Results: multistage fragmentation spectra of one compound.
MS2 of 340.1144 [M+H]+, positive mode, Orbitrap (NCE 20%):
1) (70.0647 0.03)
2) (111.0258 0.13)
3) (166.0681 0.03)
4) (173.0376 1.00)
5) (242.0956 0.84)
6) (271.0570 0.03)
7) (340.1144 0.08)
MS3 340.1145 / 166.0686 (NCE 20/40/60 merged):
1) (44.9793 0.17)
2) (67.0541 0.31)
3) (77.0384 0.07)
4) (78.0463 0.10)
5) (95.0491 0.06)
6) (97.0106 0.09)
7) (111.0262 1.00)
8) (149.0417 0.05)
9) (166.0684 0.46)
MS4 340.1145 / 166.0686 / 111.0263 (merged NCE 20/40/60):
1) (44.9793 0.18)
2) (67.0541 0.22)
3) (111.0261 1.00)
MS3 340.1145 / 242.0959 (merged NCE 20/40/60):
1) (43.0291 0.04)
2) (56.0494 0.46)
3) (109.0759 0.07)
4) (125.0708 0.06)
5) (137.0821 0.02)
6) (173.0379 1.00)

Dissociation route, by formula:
C15H22N3O2S2+, minus C6H10N2O2S gives C9H12NS+, minus C3H5N gives C6H7S+
C15H22N3O2S2+, minus C5H6S gives C10H16N3O2S+
{"formula": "C15H21N3O2S2", "smiles": "Cc1nn(C)c(C)c1S(=O)(=O)N(CCc1cccs1)C1CC1"}
